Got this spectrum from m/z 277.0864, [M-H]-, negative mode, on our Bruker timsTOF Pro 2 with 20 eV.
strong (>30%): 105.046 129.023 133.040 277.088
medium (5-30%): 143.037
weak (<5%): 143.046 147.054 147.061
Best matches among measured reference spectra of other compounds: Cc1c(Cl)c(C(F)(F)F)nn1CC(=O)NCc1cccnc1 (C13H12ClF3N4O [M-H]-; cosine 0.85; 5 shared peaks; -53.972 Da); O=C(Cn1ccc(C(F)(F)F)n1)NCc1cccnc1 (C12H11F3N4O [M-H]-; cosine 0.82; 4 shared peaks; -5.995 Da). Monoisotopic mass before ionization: 278.0934. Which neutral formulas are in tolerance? C13H15ClN4O (+0.9 ppm), C12H15N4O2P (+1.5 ppm), C11H14N6OS (-4.7 ppm); 33 CHNOPSFCl formulas within 10 ppm. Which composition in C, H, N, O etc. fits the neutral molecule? C13H15ClN4O. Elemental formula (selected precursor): C13H14ClN4O-. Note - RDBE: 8. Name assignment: 2-(4-chloro-3,5-dimethyl-1H-pyrazol-1-yl)-N-[(pyridin-4-yl)methyl]acetamide. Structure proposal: Cc1nn(CC(=O)NCc2ccncc2)c(C)c1Cl.
